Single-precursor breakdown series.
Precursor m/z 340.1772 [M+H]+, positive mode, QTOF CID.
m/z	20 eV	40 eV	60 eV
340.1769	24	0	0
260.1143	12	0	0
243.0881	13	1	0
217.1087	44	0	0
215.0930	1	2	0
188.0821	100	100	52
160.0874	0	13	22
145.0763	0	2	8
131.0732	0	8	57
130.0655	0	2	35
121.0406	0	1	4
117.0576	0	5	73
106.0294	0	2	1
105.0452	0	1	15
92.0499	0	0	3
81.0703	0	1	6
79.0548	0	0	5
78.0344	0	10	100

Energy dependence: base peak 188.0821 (C10H10N3O+) at low CE -> 78.0344 (C5H4N+) at high CE.
Write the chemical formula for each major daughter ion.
260.1143 C12H14N5O2+, 243.0881 C12H11N4O2+, 217.1087 C11H13N4O+, 188.0821 C10H10N3O+, 160.0874 C9H10N3+, 105.0452 C6H5N2+, 78.0344 C5H4N+
From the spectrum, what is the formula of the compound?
C18H21N5O2
In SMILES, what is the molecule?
CC1(c2nnc(-c3ccccn3)o2)CN(C(=O)NC2CC=CCC2)C1
Proposed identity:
N-(cyclohex-3-en-1-yl)-3-methyl-3-[5-(pyridin-2-yl)-1,3,4-oxadiazol-2-yl]azetidine-1-carboxamide
